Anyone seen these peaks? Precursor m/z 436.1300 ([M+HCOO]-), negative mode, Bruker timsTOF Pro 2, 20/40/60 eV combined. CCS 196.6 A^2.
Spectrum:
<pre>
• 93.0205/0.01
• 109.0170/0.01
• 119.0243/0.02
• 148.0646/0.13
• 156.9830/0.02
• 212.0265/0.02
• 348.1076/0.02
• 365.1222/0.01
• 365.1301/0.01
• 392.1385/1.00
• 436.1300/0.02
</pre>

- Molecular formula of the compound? C17H21N5O4S
- Best-matching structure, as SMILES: CCc1noc2ncc(S(=O)(=O)N3CCOC(c4cnn(CC)c4)C3)cc12
